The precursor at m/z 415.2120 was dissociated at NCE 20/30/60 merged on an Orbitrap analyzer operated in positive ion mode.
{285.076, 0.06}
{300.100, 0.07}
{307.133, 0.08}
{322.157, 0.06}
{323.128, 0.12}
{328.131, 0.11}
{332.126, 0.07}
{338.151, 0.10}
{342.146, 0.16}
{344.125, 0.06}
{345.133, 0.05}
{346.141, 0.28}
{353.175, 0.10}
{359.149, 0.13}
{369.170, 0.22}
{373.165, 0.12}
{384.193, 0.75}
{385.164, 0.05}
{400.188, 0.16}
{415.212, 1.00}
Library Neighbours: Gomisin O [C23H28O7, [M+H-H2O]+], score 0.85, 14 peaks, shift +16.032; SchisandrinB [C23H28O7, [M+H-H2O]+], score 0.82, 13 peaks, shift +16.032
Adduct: [M+H-H2O]+
Neutral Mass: 432.2148
Candidate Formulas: C24H32O7 (+1.1 ppm), C14H30F2N6O7 (+2.0 ppm), C23H27F3N4O (+3.7 ppm), C12H27F3N10O4 (-3.7 ppm); 66 CHNOPSFCl formulas within 5 ppm
Formula: C24H32O7
